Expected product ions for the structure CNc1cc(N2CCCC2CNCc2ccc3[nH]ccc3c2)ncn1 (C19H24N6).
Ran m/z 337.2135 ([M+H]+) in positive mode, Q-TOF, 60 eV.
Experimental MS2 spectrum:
strong (>30%): 130.0659
medium (5-30%): 77.0394 103.0549 163.0990 191.1304
weak (<5%): 81.0454 137.0835
Ion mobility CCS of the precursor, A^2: 182.9
